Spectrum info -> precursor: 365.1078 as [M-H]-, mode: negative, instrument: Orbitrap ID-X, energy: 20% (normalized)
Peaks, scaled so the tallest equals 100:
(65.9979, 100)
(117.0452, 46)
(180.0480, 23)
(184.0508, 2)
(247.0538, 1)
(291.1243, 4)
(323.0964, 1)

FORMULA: C19H18N4O2S
SMILES: Cc1ccc(NC(=O)CSc2nc(=O)cc(N)n2-c2ccccc2)cc1
